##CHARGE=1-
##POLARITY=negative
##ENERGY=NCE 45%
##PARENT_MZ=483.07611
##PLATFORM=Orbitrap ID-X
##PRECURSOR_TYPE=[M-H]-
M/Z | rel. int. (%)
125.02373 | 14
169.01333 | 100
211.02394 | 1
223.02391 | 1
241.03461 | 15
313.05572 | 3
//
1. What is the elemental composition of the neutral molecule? C20H20O14
2. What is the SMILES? OC1(COC(=O)c2cc(O)c(O)c(O)c2)C(O)OC(COC(=O)c2cc(O)c(O)c(O)c2)C1O
3. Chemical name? Hamamelitannin
4. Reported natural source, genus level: Hamamelis
